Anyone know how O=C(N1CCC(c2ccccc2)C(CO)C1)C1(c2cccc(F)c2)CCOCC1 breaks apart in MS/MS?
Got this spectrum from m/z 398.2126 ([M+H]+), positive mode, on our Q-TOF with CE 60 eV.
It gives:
medium [5-30%]:
103.055,115.055,121.046 [C8H6F+],123.062 [C8H8F+],129.071,133.046 [C9H6F+],134.054 [C9H7F+],135.061 [C9H8F+],161.077 [C11H10F+]
large [>30%]:
109.046 [C7H6F+],146.054 [C10H7F+],149.077 [C10H10F+]
CCS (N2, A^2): 190.8
